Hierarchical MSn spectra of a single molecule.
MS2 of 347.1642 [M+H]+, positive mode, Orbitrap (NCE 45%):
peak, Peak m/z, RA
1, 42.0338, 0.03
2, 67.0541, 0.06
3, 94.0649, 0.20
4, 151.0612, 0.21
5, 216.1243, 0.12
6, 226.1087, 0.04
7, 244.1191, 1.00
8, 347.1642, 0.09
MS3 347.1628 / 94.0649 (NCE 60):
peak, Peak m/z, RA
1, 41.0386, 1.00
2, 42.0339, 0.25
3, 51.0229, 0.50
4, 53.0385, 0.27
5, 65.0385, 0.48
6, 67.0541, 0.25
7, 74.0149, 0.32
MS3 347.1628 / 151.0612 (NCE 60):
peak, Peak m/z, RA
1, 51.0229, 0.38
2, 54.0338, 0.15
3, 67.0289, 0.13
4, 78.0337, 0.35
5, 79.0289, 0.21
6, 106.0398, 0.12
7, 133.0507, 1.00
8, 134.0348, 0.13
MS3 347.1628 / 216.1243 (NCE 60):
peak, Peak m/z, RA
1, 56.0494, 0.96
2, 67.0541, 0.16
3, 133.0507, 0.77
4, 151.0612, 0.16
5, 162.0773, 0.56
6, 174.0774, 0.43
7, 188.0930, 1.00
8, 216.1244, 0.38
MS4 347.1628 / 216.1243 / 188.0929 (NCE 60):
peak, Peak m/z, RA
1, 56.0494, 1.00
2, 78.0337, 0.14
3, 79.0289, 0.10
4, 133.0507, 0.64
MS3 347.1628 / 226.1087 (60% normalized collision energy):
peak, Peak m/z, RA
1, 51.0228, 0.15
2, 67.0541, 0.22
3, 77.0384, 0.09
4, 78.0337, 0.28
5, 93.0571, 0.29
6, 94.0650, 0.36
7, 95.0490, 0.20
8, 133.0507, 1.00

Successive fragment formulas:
C16H23N6OS+, minus C10H15N5OS gives C6H8N+
C16H23N6OS+, minus C5H9NOS gives C11H14N5+, minus C2H4 gives C9H10N5+
C16H23N6OS+, minus C4H11NOS gives C12H12N5+
Give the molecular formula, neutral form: C16H22N6OS. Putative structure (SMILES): Cn1ncc2c(N3CCCC(C(=O)N4CCSCC4)C3)ncnc21. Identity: 4-(1-{1-methyl-1H-pyrazolo[3,4-d]pyrimidin-4-yl}piperidine-3-carbonyl)thiomorpholine.
